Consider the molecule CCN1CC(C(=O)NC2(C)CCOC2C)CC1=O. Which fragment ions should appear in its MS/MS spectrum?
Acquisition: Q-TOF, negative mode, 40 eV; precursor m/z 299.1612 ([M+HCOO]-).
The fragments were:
Small (≤ 5 %)	81.022 [C4H3NO-] 140.069
Medium (5–30 %)	98.024 [C4H4NO2-] 168.103 [C9H14NO2-] 138.056 [C7H8NO2-] 223.145 [C12H19N2O2-] 196.109 [C11H16O3-] 195.089 [C10H13NO3-] 98.062 [C5H8NO-] 110.061 [C6H8NO-] 254.020
Large (> 30 %)	253.157 [C13H21N2O3-] 155.082 [C7H11N2O2-] 196.098 [C10H14NO3-] 126.055 [C6H8NO2-]
